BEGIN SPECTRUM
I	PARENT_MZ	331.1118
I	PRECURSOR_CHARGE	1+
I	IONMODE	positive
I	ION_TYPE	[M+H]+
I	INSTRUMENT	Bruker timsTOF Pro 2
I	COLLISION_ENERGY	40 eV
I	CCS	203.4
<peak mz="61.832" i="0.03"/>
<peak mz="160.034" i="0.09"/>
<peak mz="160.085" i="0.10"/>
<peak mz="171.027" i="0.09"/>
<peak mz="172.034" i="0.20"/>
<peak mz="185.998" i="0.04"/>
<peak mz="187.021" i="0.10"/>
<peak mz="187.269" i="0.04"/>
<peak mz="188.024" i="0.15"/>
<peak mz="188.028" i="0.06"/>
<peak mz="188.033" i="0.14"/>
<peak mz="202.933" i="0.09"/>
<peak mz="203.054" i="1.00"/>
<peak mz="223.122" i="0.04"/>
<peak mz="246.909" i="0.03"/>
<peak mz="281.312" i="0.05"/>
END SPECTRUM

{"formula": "C17H18N2O3S", "smiles": "COc1ccc(-c2ccc(CNC(=O)C3CCC(=O)N3)s2)cc1"}
